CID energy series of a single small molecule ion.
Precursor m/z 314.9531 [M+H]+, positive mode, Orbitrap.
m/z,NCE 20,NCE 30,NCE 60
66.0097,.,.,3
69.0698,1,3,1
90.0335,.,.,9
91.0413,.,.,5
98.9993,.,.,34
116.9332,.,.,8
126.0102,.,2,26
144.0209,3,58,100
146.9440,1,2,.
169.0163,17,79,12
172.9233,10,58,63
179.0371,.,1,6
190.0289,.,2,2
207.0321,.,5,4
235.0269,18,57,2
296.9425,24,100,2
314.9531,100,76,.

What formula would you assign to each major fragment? 296.9425 C11H7BrClN2O+, 235.0269 C11H8ClN2O2+, 172.9233 C5H2BrO2+, 169.0163 C7H6ClN2O+, 126.0102 C6H5ClN+. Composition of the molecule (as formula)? C11H8BrClN2O2. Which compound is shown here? 5-bromo-N-(5-chloro-6-methyl-2-pyridinyl)-2-furamide. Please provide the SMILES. Cc1nc(NC(=O)c2ccc(Br)o2)ccc1Cl.
